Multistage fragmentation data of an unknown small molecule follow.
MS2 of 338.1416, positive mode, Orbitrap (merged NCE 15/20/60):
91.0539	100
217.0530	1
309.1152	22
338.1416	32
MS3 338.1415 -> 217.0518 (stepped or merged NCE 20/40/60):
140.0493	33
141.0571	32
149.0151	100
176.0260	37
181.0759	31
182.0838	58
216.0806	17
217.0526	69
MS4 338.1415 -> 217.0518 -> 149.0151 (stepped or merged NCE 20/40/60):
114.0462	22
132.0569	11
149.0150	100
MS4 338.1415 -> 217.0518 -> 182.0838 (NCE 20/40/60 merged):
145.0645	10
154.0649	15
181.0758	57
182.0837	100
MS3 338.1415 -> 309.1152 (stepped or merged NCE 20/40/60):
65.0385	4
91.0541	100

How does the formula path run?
C20H21ClN3+ -(C8H11N)-> C12H10ClN2+ -(Cl)-> C12H10N2+
C20H21ClN3+ -(CH3N)-> C19H18ClN2+
Adduct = [M+H]+
Formula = C20H20ClN3
Smiles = Clc1ccc(-c2nn(Cc3ccccc3)c3c2CCNCC3)cc1
